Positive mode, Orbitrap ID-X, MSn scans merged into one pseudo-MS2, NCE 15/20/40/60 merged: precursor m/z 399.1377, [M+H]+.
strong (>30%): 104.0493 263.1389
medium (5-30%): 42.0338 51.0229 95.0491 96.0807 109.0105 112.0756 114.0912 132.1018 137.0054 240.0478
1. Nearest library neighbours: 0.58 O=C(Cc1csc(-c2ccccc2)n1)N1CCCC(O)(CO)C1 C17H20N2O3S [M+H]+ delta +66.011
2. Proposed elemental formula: C21H22N2O4S
3. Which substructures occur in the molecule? amide; alcohol; benzene ring; pyrrolidine
4. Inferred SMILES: O=C(C(c1ccccc1)n1sc2ccccc2c1=O)N1CC(CO)C(CO)C1
